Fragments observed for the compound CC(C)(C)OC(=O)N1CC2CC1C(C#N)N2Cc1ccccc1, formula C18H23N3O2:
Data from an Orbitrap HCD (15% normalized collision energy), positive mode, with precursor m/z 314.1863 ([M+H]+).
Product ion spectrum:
57.0697,71 [C4H9+]
91.0542,112 [C7H7+]
141.0657,369
187.1229,106 [C12H15N2+]
214.1341,42 [C13H16N3+]
231.1129,999 [C13H15N2O2+]
258.1239,566 [C14H16N3O2+]
314.1867,71 [C18H24N3O2+]
